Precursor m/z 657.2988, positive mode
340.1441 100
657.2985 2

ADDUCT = [2M+Na]+
FORMULA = C17H20FN3O2
INSTRUMENT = Bruker timsTOF Pro 2
COLLISION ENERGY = 20 eV
CCS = 254.8
